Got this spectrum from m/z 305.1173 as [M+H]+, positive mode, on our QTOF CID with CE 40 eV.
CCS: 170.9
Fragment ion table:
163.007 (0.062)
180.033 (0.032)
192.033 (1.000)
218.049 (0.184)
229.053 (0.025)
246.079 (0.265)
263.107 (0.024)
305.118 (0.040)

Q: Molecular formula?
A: C15H17ClN4O
Q: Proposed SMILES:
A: CC(=O)NC1CCN(c2ccc3cc(Cl)cnc3n2)CC1
